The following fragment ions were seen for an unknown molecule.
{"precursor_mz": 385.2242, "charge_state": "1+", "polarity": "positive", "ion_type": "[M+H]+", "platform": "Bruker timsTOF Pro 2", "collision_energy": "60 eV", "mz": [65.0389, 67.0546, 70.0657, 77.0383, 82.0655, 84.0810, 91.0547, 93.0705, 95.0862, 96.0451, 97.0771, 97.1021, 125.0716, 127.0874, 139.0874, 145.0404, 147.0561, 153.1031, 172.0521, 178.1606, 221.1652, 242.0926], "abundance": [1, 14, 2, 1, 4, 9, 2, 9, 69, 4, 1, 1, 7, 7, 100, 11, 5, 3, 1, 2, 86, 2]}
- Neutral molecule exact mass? 384.2161
- Molecular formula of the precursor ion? C21H29N4O3+
- What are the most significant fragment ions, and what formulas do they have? 221.1652 C13H21N2O+, 145.0404 C8H5N2O+, 139.0874 C7H11N2O+, 95.0862 C7H11+, 67.0546 C5H7+
- Fragment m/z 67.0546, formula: C5H7+
- Going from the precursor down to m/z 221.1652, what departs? C8H8N2O2
- Any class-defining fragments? 84.0810 = tetrahydropyridinium (piperidine type)
- Formula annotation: C21H28N4O3
- Unsaturation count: 10
- Notes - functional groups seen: amide; alcohol; tertiary amine; benzene ring; piperidine; pyrimidine
- SMILES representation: O=C(NC1CCN(CC2(O)CCCCC2)CC1)c1nc2ccccc2c(=O)[nH]1
